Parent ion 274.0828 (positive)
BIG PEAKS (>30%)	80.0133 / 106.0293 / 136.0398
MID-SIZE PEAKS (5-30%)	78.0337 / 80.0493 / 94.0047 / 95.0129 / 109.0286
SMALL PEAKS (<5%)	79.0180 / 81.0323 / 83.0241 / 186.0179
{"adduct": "[M+H]+", "neutral_mass": "273.0750", "formula": "C13H11N3O4", "smiles": "Cn1nc(C(=O)Nc2ccc3c(c2)OCO3)ccc1=O", "instrument": "Bruker timsTOF Pro 2", "collision_energy": "60 eV", "ccs": "168.1"}
